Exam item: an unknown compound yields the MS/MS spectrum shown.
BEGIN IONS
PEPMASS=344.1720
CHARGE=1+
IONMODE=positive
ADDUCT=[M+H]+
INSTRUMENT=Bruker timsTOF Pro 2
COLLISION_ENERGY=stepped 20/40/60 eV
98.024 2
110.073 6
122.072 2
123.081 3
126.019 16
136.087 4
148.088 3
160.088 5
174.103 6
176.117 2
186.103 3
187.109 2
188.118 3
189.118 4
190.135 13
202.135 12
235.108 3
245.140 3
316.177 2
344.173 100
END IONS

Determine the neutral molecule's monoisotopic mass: 343.1644
The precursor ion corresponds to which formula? C17H22N5O3+
Fragment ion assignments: 202.135 C12H16N3+, 190.135 C11H16N3+, 174.103 C10H12N3+, 160.088 C9H10N3+, 148.088 C8H10N3+, 136.087 C7H10N3+, 126.019 C5H4NO3+, 110.073 C5H8N3+
Formula: C17H21N5O3
Structure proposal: COc1cc(C(=O)N2CC(c3nc(C4CC4)n[nH]3)C(C3CC3)C2)on1
